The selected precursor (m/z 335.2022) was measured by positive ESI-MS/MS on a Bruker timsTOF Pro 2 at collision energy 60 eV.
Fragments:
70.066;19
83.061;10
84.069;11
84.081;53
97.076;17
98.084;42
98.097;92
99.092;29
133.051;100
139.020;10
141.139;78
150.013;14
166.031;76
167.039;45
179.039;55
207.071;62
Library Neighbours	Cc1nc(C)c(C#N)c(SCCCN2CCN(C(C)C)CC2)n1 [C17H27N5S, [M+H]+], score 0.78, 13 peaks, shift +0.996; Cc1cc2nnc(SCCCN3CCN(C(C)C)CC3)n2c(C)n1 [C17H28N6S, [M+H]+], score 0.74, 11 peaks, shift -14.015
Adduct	[M+H]+
Candidate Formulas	C20H27FO3 (+1.5 ppm), C16H26N6S (+2.9 ppm), C15H28ClFN4O (+4.1 ppm), C14H28FN4O2P (+4.6 ppm), C23H26O2 (+4.9 ppm); 26 CHNOPSFCl formulas within 10 ppm
Formula	C16H26N6S
Smiles	CC(C)N1CCN(CCCSc2ncnc3c2cnn3C)CC1
Name	1-[3-({1-methyl-1H-pyrazolo[3,4-d]pyrimidin-4-yl}sulfanyl)propyl]-4-(propan-2-yl)piperazine
